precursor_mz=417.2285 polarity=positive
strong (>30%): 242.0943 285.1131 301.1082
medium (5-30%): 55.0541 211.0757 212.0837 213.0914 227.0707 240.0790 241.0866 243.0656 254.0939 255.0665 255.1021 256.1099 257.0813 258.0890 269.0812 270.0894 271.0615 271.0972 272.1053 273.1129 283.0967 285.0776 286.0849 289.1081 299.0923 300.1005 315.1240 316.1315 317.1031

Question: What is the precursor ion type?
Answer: [M+H]+
Question: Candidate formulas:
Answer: C21H33FO7 (+0.5 ppm), C20H31F3N4S (-2.2 ppm), C24H32O6 (+3.2 ppm), C13H32N6O9 (-4.5 ppm); 52 CHNOPSFCl formulas within 5 ppm
Question: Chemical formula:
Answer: C24H32O6
Question: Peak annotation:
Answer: 316.1315 C18H20O5+; 301.1082 C17H17O5+; 286.0849 C16H14O5+; 285.1131 C17H17O4+; 273.1129 C16H17O4+; 271.0972 C16H15O4+; 270.0894 C16H14O4+; 255.1021 C16H15O3+
Question: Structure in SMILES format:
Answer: COc1cc2c(c(OC)c1OC)-c1c(cc(OC)c(OC)c1OC)CC(C)C(C)C2
Question: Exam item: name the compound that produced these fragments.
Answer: schisandrin A
Question: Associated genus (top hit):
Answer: Schisandra
Question: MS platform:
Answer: Orbitrap ID-X
Question: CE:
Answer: 60% (normalized)
